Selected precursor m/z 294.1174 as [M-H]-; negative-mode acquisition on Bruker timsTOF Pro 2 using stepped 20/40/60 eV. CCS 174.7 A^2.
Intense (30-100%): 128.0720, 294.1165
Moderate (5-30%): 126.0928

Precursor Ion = C15H20NO3S-
Formula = C15H21NO3S
Groups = carboxylic acid; amide; piperidine; thiophene
Smiles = Cc1ccc(CCCC(=O)N2CCCCC2C(=O)O)s1
